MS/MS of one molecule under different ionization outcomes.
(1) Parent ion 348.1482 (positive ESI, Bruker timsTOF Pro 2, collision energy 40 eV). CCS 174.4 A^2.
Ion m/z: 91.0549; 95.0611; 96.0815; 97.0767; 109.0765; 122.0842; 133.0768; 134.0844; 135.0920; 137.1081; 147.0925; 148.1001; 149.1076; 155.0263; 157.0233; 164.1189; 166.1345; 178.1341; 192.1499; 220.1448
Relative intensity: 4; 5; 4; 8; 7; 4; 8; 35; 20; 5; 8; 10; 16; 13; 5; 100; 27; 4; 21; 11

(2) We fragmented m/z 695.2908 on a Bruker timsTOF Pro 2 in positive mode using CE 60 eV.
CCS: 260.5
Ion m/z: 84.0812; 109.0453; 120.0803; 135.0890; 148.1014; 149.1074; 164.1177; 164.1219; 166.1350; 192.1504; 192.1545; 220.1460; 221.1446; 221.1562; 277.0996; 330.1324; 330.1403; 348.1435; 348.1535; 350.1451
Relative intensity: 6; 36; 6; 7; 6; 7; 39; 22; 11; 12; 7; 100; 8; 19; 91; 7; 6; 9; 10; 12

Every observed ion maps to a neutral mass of 347.1409 from 348.1482 as [M+H]+, 347.1418 from 695.2908 as [2M+H]+.
Question: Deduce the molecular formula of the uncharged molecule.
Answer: C18H22ClN3O2
Question: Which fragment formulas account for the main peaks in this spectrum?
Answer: from the [2M+H]+ precursor, 192.1504 C11H18N3+, 166.1350 C9H16N3+, 149.1074 C9H13N2+, 120.0803 C8H10N+, 84.0812 C5H10N+
Question: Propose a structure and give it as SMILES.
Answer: c1cccc(Cl)c1OC(C)C(=O)N1CCCC(c2cc(C)[nH]n2)C1
